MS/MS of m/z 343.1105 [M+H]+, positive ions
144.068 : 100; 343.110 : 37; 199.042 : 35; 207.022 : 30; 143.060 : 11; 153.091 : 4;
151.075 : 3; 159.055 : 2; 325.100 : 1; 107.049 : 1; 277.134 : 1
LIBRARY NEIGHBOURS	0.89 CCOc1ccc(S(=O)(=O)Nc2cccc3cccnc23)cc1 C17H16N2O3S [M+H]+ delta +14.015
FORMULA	C18H18N2O3S
SMILES	CCOc1cc(C)ccc1S(=O)(=O)Nc1cccc2cccnc12
INSTRUMENT	Orbitrap ID-X
COLLISION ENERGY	20% (normalized)
